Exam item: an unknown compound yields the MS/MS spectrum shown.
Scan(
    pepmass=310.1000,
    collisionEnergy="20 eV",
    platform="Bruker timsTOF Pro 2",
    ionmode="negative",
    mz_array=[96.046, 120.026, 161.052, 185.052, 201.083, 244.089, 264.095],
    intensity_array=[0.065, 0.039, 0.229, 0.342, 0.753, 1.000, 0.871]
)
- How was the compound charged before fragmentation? [M+HCOO]-
- Composition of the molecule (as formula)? C13H13F2N3O
- Report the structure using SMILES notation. N#Cc1cc(CN2CC(F)CC2C(N)=O)ccc1F
